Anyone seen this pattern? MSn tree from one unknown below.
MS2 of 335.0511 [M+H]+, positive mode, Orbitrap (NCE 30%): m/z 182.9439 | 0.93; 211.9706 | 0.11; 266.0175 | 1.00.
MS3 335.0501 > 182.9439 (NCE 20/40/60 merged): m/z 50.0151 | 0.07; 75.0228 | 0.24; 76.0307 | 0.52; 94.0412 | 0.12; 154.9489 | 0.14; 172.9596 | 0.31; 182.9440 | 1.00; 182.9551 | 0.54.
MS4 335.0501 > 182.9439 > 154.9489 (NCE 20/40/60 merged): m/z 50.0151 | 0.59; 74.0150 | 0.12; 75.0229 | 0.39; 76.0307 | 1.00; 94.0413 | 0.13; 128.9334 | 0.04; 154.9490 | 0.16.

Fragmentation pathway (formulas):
C14H16BrN4O+ -(C7H12N4)-> C7H4BrO+ -(CO)-> C6H4Br+
Formula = C14H15BrN4O
Smiles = O=C(c1cccc(Br)c1)N1CCC(n2ccnn2)CC1
